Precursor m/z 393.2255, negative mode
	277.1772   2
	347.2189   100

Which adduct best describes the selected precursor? [M+HCOO]-
What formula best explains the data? C17H28N6O2
Which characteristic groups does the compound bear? amide, tertiary amine, piperazine, pyrimidine
Translate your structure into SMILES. CCCC(=O)NCC(=O)Nc1c(C)nc(N2CCN(C)CC2)nc1C
Instrument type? Orbitrap ID-X
CE: NCE 20
